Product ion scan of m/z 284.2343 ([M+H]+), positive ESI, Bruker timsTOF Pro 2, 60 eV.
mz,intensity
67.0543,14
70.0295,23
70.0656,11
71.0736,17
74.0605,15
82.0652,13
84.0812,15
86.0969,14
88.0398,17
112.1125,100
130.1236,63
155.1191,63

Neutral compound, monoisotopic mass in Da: 283.2260. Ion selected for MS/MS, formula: C15H30N3O2+. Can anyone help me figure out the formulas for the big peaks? 155.1191 C8H15N2O+, 130.1236 C7H16NO+, 112.1125 C7H14N+. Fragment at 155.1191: C8H15N2O+. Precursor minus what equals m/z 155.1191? C7H15NO. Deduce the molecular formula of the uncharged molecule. C15H29N3O2. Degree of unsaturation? 3. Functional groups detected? tertiary amine; urea; morpholine. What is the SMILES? C1COC(C)(CC)CN1C(=O)NC1CCC(N(C)C)C1. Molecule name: N-[3-(dimethylamino)cyclopentyl]-2-ethyl-2-methylmorpholine-4-carboxamide.
